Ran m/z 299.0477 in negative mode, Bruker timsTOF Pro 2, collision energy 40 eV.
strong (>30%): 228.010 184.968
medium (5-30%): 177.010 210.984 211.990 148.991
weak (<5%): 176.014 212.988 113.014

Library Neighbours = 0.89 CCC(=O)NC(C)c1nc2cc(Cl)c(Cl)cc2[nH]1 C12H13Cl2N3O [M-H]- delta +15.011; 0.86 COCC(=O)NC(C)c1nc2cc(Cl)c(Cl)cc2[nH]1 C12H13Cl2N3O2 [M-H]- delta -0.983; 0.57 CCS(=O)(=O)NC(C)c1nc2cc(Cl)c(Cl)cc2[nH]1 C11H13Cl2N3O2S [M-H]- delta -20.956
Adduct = [M-H]-
Formula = C12H14Cl2N4O
Fragments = 228.010 C9H8Cl2N3-, 210.984 C9H5Cl2N2-, 184.968 C7H3Cl2N2-
Smiles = c1c(Cl)c(Cl)cc2nc(C(C)NC(=O)NCC)[nH]c12
